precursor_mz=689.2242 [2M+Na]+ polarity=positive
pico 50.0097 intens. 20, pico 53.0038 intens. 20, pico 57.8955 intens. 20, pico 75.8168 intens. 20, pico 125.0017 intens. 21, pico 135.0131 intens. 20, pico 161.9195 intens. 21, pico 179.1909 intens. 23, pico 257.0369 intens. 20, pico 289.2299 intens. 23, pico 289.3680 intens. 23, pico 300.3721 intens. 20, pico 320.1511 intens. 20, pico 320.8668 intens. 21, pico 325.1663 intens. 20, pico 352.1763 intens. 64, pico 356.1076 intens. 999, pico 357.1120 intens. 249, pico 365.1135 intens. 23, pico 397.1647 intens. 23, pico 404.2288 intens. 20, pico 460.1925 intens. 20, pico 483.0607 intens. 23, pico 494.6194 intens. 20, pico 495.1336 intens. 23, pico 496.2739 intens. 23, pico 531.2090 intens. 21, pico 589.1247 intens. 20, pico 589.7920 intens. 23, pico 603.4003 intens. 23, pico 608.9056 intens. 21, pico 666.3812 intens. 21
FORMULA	C18H17F2NO3
SMILES	COc1ccccc1C(=O)N1CC(O)CC1c1cc(F)ccc1F
NAME	5-(2,5-difluorophenyl)-1-(2-methoxybenzoyl)pyrrolidin-3-ol
INSTRUMENT	Bruker timsTOF Pro 2
COLLISION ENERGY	60 eV
CCS	243.2
